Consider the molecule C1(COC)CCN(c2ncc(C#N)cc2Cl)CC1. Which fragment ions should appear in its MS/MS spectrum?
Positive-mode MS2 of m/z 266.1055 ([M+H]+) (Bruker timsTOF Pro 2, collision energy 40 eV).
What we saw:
**Major (> 30 %)** 166.0172 [C7H5ClN3+]; 180.0332 [C8H7ClN3+]
**Moderate (5–30 %)** 103.0295 [C6H3N2+]; 136.9905 [C6H2ClN2+]; 139.0063 [C6H4ClN2+]; 153.0221 [C7H6ClN2+]; 154.0175 [C6H5ClN3+]; 164.0016 [C7H3ClN3+]; 192.0326 [C9H7ClN3+]; 206.0488 [C10H9ClN3+]; 234.0803 [C12H13ClN3+]
**Minor (≤ 5 %)** 79.0548 [C6H7+]; 130.0403 [C7H4N3+]; 144.0567; 178.0171 [C8H5ClN3+]; 191.0254
